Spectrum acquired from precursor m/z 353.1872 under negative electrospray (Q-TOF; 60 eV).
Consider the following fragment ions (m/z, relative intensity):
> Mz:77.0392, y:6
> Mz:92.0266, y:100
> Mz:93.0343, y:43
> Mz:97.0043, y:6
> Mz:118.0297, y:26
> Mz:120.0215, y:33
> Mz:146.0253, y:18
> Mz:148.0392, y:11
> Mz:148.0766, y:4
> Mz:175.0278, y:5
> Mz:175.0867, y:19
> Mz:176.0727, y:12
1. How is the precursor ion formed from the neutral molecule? [M-H]-
2. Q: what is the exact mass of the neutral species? 354.1943
3. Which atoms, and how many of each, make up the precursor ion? C21H25N2O3-
4. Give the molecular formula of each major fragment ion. 176.0727 C10H10NO2-, 175.0867 C10H11N2O-, 148.0392 C8H6NO2-, 120.0215 C7H4O2-, 118.0297 C7H4NO-, 93.0343 C6H5O-, 92.0266 C6H4O-, 77.0392 C6H5-
5. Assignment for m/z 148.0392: C8H6NO2-
6. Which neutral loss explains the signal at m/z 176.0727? C11H15NO
7. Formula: C21H26N2O3
8. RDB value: 10
9. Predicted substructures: amide; methoxy; benzene ring
10. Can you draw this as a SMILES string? COc1ccc(C(=O)NC(C(=O)NC(C)c2ccccc2)C(C)C)cc1
